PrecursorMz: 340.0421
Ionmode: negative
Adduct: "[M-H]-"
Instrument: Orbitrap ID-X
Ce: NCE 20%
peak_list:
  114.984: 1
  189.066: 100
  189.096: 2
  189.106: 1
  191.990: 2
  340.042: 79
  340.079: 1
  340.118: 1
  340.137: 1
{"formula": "C13H15N3O4S2", "precursor_ion": "C13H14N3O4S2-", "smiles": "CCS(=O)(=O)c1nnc(NC(=O)Cc2ccc(OC)cc2)s1"}
